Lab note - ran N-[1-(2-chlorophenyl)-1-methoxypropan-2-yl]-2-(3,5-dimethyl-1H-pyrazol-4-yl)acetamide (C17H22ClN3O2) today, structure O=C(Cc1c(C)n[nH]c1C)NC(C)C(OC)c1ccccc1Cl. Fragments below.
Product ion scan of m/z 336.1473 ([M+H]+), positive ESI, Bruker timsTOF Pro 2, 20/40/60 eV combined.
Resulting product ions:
strong (>30%): 109.0764 [C6H9N2+] 168.0579 [C9H11ClN+] 336.1476 [C17H23ClN3O2+]
medium (5-30%): 115.0547 [C9H7+] 116.0622 [C9H8+] 132.0812 [C9H10N+] 137.0713 [C7H9N2O+] 304.1214 [C16H19ClN3O+]
weak (<5%): 68.0500 [C4H6N+] 69.0578 [C4H7N+] 117.0589 151.0314 [C9H8Cl+]
